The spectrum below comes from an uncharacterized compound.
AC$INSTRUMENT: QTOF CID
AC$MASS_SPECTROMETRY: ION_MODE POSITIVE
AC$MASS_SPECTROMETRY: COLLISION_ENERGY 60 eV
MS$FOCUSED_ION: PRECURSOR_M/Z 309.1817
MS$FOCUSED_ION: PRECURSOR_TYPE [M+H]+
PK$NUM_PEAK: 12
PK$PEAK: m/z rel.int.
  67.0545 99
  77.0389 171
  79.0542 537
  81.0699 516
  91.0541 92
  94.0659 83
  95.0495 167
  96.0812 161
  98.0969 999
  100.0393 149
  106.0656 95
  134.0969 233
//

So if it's [M+H]+, the molecule itself is 309.1817 - 1.0073 = 308.1744 Da.
Against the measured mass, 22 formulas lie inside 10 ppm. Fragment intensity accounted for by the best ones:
C17H20N6 -1.7 ppm, 90%
C16H24N2O4 +2.6 ppm, 100%
C14H21FN6O -5.4 ppm, 95%
C17H25FN2S +7.1 ppm, 90%
C16H25ClN4 -7.6 ppm, 90%
Formula C16H24N2O4 matches the most product ion signal (+2.6 ppm, 6 rings plus double bonds).
Main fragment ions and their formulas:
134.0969 C9H12N+, loss of C7H13NO4
100.0393 C4H6NO2+, loss of C12H19NO2
98.0969 C6H12N+, loss of C10H13NO4
96.0812 C6H10N+, loss of C10H15NO4
95.0495 C6H7O+, loss of C10H18N2O3
81.0699 C6H9+, loss of C10H16N2O4
79.0542 C6H7+, loss of C10H18N2O4
77.0389 C6H5+, loss of C10H20N2O4
67.0545 C5H7+, loss of C11H18N2O4
Likely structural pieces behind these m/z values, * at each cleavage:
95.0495 *C(=O)C1CCCC1*
67.0545 *C1CCCC1*
Annotation: CC(C)(C)c1cnc(CCC(=O)NC2CCCC2C(=O)O)o1, C16H24N2O4
